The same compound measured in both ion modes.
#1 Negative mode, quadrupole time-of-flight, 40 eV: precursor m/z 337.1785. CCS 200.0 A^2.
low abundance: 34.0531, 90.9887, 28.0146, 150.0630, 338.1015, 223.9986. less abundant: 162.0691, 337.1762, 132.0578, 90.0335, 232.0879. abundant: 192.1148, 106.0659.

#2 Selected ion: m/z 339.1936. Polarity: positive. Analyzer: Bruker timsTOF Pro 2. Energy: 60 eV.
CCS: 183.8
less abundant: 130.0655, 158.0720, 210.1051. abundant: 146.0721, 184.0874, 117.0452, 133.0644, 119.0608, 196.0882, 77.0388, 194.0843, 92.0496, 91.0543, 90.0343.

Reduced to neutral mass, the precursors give 338.1858 from 337.1785 as [M-H]-, 338.1863 from 339.1936 as [M+H]+.
Chemical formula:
C18H22N6O
For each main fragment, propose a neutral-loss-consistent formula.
from the [M-H]- precursor, 192.1148 C10H14N3O-; 132.0578 C7H6N3-; 106.0659 C7H8N-; 90.0335 C6H4N-
Proposed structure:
c1(N2CC(c3nc(COC)n[nH]3)C(C3CC3)C2)nc(C)ccc1C#N
